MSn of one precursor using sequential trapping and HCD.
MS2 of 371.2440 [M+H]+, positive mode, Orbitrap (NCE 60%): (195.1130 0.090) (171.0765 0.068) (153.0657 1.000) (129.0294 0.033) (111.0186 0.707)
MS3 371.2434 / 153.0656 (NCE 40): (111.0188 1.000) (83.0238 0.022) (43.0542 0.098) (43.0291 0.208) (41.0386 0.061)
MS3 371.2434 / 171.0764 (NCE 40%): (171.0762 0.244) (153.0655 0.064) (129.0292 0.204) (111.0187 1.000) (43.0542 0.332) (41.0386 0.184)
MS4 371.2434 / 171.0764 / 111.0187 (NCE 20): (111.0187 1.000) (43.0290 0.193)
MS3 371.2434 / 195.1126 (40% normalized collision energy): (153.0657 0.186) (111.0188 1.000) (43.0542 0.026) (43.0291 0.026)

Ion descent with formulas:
C21H31N4O2+, minus C14H22N2 gives C7H9N2O2+
C21H31N4O2+, minus C11H16N2 gives C10H15N2O2+
{"formula": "C21H30N4O2", "smiles": "CCCOc1nn(CCC)cc1C(=O)N1CCN(Cc2ccccc2)CC1"}
